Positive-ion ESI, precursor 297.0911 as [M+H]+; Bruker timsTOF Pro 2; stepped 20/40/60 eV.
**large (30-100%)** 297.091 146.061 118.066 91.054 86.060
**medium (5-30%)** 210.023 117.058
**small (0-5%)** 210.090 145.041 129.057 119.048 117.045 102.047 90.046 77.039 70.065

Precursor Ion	C13H17N2O4S+
Neutral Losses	C4H9NO (morpholine) to 210.023
Formula	C13H16N2O4S
Rdbe	7
Groups	lactam, sulfonamide, benzene ring, morpholine
Smiles	O=C1NCCc2ccc(S(=O)(=O)N3CCOCC3)cc21
Name	7-(morpholine-4-sulfonyl)-1,2,3,4-tetrahydroisoquinolin-1-one
